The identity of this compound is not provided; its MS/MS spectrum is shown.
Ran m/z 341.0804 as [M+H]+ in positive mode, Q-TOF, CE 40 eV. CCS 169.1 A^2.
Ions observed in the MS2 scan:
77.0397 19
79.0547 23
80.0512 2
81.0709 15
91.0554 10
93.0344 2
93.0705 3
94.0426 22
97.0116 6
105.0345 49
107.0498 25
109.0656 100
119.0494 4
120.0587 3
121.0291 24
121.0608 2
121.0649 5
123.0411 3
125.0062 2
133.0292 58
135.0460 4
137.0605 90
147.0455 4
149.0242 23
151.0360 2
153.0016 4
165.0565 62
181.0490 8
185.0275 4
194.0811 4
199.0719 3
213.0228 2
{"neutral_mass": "340.0729", "precursor_ion": "C14H17N2O6S+", "fragments": "137.0605 C8H9O2+, 133.0292 C8H5O2+, 109.0656 C7H9O+", "diagnostic_ions": "91.0554 = benzyl/tropylium, 77.0397 = phenyl", "formula": "C14H16N2O6S", "rdbe": "8", "groups": "carboxylic acid, methoxy, sulfonamide, benzene ring", "smiles": "CCc1oncc1NS(=O)(=O)c1ccc(OC)c(CC(=O)O)c1"}
